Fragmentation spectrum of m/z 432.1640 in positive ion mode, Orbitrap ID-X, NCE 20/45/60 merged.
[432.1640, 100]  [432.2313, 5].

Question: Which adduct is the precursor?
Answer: [M+Na]+
Question: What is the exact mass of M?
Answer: 409.1750
Question: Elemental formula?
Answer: C21H23N5O4
